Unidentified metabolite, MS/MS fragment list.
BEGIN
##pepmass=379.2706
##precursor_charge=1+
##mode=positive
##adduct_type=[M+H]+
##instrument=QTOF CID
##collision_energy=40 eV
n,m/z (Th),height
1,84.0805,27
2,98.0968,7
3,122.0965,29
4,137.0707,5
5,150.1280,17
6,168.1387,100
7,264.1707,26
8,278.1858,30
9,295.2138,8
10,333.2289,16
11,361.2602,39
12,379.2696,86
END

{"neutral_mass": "378.2631", "diagnostic_ions": "84.0805 = tetrahydropyridinium (piperidine type)", "formula": "C20H34N4O3", "smiles": "CC(C)C(=O)N1CCC2C(C1)NC(=O)N2C1CCN(CC2(O)CCC2)CC1"}
